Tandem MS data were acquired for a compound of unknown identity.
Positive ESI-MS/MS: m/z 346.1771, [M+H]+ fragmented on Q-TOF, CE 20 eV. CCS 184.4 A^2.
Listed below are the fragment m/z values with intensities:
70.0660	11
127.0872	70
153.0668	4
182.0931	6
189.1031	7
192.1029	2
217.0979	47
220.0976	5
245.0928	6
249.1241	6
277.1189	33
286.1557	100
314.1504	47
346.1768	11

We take [M+H]+, so the intact neutral weighs 346.1771 - 1.0073 = 345.1698 Da.
Searched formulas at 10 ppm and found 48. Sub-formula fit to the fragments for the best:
C11H23N9O2S +0.8 ppm, 100%
C18H23N3O4 +2.8 ppm, 100%
C11H20FN9O3 +7.3 ppm, 100%
Tied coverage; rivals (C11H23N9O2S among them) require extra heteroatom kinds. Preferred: C18H23N3O4, +2.8 ppm, RDBE 9.
Top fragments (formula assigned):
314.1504 C17H20N3O3+, loss of methanol (CH4O)
286.1557 C16H20N3O2+, loss of C2H4O2
277.1189 C14H17N2O4+, loss of C4H7N
217.0979 C12H13N2O2+, loss of C6H11NO2
127.0872 C6H11N2O+, loss of C12H13NO3
Suggested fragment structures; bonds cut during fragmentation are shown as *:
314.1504 *C(=O)C(C)(CNC(=O)N1CC(=O)N(C2CC2)C1)c1ccccc1
286.1557 *C(C)(CNC(=O)N1CC(=O)N(C2CC2)C1)c1ccccc1
277.1189 *C(=O)CN(*)C(=O)NCC(C)(C(=O)OC)c1ccccc1
127.0872 *N1CC(=O)N(C2CC2)C1
Hit: methyl 3-[(3-cyclopropyl-4-oxoimidazolidine-1-carbonyl)amino]-2-methyl-2-phenylpropanoate, C18H23N3O4, COC(=O)C(C)(CNC(=O)N1CC(=O)N(C2CC2)C1)c1ccccc1
A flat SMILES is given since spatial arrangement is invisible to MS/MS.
